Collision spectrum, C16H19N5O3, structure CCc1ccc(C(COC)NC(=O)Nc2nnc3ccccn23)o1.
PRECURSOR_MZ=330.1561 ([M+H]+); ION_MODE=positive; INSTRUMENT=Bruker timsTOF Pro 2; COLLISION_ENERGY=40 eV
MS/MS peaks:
93.0451 = 22; 94.0527 = 18; 123.0807 = 7 (C8H11O+); 135.0672 = 94 (C6H7N4+); 153.0915 = 4 (C9H13O2+); 161.0464 = 100 (C7H5N4O+)
CCS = 182.8
